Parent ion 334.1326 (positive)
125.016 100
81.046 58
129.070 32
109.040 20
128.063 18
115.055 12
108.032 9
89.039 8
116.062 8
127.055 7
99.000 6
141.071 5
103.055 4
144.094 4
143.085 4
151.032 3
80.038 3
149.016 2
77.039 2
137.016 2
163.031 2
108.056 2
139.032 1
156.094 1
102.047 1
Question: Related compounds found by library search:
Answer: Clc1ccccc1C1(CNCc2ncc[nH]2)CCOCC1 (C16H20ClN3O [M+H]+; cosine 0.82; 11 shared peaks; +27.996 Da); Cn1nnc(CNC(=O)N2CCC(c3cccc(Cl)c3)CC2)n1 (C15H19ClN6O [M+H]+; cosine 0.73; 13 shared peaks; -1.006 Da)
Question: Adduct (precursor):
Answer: [M+H]+
Question: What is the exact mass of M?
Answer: 333.1244
Question: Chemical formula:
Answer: C17H20ClN3O2
Question: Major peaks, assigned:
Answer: 129.070 C10H9+, 125.016 C7H6Cl+, 81.046 C4H5N2+
Question: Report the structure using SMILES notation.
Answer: O=C(Cc1ncc[nH]1)NCC1(c2ccccc2Cl)CCOCC1
Question: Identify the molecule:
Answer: N-{[4-(2-chlorophenyl)oxan-4-yl]methyl}-2-(1H-imidazol-2-yl)acetamide
Question: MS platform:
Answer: Bruker timsTOF Pro 2
Question: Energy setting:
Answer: 60 eV
Question: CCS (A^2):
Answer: 181.1
